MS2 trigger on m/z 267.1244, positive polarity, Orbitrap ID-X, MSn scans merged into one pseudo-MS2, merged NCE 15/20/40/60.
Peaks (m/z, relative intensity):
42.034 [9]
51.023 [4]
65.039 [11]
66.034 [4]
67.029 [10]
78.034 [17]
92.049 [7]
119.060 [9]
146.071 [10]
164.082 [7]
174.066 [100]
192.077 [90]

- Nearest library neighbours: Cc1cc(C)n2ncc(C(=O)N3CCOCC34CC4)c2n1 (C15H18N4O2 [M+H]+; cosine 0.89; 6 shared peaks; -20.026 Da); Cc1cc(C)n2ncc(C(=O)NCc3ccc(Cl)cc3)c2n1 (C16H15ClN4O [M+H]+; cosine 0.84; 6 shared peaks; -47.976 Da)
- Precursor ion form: [M+H]+
- What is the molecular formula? C15H14N4O
- Which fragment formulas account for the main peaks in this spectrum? 174.066 C9H8N3O+; 146.071 C8H8N3+; 92.049 C6H6N+
- what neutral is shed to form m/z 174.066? C6H7N
- Give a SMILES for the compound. Cc1cc(C)n2ncc(C(=O)Nc3ccccc3)c2n1
